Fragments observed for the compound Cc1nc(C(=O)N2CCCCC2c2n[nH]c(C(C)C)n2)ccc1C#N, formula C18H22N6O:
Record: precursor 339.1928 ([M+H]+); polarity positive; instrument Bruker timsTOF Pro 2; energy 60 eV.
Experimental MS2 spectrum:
90.0344 230
92.0503 47
108.0564 47
109.0771 20
112.0876 33
117.0455 999
124.0879 43
125.0957 30
134.0720 44
135.0562 83
135.0794 55
136.0877 69
138.1035 35
145.0405 22
148.0882 40
150.1035 73
151.1111 31
162.1036 461
164.1187 24
178.1346 66
